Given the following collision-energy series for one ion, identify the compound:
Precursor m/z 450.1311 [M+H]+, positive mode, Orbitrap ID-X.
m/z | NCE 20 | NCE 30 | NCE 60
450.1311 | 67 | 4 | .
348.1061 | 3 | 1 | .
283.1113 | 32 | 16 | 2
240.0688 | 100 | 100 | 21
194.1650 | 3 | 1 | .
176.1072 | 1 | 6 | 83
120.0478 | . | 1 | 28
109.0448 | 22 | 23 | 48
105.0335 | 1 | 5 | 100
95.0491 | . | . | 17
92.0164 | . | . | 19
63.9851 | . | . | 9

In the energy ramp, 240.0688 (C11H14NO3S+) starts as the base peak and 105.0335 (C7H5O+) ends as it.
Formula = C21H24FN3O3S2
Smiles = CCN(CC)S(=O)(=O)c1ccc(C(=O)N2CCN=C2SCc2cccc(F)c2)cc1
